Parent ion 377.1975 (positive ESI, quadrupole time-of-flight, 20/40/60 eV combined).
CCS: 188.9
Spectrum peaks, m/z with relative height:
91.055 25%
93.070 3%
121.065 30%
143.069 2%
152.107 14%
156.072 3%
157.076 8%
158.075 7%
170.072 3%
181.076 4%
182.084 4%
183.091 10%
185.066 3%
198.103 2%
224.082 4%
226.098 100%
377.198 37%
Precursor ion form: [M+H]+. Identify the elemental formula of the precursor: C22H25N4O2+. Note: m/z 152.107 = C9H14NO+. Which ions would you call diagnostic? 91.055 = benzyl/tropylium. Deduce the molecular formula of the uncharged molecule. C22H24N4O2. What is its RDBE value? 13. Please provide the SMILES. c12c(nn(-c3ccccc3)c1NC(=O)N(C)Cc1ccccc1OC)CCC2.
